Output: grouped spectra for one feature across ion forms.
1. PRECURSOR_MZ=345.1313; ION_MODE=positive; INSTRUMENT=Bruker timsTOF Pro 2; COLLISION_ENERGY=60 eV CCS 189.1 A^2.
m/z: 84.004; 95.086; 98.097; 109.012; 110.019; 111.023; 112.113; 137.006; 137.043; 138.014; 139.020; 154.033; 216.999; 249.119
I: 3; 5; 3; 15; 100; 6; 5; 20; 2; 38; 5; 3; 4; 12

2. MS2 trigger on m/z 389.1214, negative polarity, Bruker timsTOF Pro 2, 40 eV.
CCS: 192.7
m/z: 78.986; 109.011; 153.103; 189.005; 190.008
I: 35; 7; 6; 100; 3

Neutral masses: 344.1240 from 345.1313 as [M+H]+, 344.1232 from 389.1214 as [M+HCOO]-.
- Suggest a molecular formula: C15H24N2O3S2
- Annotate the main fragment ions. from the [M+HCOO]- precursor, 189.005 C7H9O2S2-; 153.103 C8H13N2O-; 109.011 C6H5S-; 78.986 CH3O2S-
- SMILES: Cc1sc(C(=O)N2CCCC(C)C2CN)cc1CS(C)(=O)=O
